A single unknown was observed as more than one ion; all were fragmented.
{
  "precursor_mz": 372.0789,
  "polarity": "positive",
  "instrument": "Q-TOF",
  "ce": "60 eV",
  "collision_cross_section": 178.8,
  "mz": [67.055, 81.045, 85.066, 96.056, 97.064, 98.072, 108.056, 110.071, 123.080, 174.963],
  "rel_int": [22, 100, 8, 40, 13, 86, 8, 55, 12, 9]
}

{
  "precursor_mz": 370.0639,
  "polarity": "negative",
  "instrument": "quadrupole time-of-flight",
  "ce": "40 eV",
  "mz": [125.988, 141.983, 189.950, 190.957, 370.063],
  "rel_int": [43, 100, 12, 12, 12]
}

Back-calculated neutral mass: 371.0716 from 372.0789 as [M+H]+; 371.0712 from 370.0639 as [M-H]-.
Q: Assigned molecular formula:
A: C15H18ClN3O4S
Q: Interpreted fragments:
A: from the [M+H]+ precursor, 110.071 C5H8N3+, 98.072 C4H8N3+, 96.056 C4H6N3+, 81.045 C4H5N2+, 67.055 C5H7+
Q: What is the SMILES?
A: C1(n2ncc(NS(=O)(=O)c3cccc(Cl)c3O)c2C)CCOCC1
